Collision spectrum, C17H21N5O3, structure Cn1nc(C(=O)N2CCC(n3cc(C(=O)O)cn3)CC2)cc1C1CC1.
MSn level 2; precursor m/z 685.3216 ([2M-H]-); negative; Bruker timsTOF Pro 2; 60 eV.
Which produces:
67.0293	29	C3H3N2-
119.0613	15	C7H7N2-
121.0764	16	C7H9N2-
147.0563	6	C8H7N2O-
164.0824	10	C8H10N3O-
175.0756	5
230.1293	72	C13H16N3O-
268.1570	3	C15H18N5-
283.1440	5
296.1511	42	C16H18N5O-
342.1563	100	C17H20N5O3-
Collision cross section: 275.8
